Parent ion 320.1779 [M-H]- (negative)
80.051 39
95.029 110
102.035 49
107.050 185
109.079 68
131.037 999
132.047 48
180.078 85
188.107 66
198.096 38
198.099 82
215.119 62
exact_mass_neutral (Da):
321.1853
Top-ranked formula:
C17H24FN3O2
Major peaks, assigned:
215.119 C13H15N2O-; 188.107 C12H14NO-; 180.078 C8H10N3O2-; 131.037 C8H5NO-; 107.050 C7H7O-; 102.035 C7H4N-; 95.029 C6H4F-; 80.051 C5H6N-
Give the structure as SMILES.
CC(C)NC(=O)N1CCCC(C(=O)NCc2ccccc2F)C1
Instrument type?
Bruker timsTOF Pro 2
Which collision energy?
40 eV
CCS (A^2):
176.2
